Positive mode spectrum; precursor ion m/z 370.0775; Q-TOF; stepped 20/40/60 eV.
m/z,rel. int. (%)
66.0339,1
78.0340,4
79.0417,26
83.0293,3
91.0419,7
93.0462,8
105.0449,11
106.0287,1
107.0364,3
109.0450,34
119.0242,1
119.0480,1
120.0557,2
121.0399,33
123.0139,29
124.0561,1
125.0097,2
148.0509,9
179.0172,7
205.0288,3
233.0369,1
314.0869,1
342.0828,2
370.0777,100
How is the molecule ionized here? [M+H]+. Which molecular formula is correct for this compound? C17H12FN5O2S. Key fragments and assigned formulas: 148.0509 C7H6N3O+, 109.0450 C7H6F+, 78.0340 C5H4N+. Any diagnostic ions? 109.0450 = fluorobenzyl. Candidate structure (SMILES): Fc1ccc(Cc2noc(CSc3nnc(-c4ccncc4)o3)n2)cc1.
